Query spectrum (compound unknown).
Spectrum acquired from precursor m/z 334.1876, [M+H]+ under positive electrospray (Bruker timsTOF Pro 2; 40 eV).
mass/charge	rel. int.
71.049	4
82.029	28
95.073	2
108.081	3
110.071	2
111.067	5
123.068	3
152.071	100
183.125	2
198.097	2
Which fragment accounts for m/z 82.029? C4H4NO+
Formula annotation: C16H23N5O3
Assigned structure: C(C)(C)c1onc(C)c1C(=O)N1CC(OC)C(c2cn(C)nn2)C1
